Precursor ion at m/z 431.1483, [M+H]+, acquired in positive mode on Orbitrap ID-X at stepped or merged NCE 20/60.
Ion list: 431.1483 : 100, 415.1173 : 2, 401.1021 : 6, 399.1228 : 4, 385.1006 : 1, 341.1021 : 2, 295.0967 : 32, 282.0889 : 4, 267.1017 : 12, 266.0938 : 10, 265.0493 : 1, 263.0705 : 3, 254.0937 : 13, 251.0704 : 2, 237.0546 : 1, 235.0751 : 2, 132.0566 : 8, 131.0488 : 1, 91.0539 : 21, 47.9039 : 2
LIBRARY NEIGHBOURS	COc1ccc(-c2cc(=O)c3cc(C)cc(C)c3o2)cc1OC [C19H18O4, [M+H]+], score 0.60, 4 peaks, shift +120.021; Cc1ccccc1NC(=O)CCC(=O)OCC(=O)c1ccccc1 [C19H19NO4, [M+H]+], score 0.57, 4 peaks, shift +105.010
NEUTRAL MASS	430.1416
FORMULA	C26H22O6
GROUPS	ester; methoxy; benzene ring
SMILES	c1cccc(COC(=O)COc2ccc3c(=O)c(-c4ccccc4OC)c(C)oc3c2)c1
